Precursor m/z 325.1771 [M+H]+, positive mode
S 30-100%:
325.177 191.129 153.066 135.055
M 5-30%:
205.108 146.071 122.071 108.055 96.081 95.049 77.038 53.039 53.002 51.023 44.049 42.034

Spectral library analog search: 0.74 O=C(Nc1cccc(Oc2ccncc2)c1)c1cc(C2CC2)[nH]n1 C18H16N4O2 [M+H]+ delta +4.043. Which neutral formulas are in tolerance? C17H20N6O (-0.1 ppm), C14H29O6P (-1.1 ppm), C17H28N2S2 (+1.3 ppm), C15H29ClO5 (-1.6 ppm); 19 CHNOPSFCl formulas within 5 ppm. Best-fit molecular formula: C17H20N6O. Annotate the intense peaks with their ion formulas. 191.129 C10H15N4+; 146.071 C8H8N3+; 135.055 C7H7N2O+; 122.071 C6H8N3+; 95.049 C6H7O+; 77.038 C6H5+; 53.039 C4H5+; 53.002 C3HO+. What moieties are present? amide, pyrrolidine, pyrazole, pyrimidine. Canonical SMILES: [nH]1nc(C(=O)N2CC3CN(c4ncccn4)CC3C2)cc1C1CC1. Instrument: Orbitrap ID-X, MSn scans merged into one pseudo-MS2. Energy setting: stepped or merged NCE 20/40/45/60.
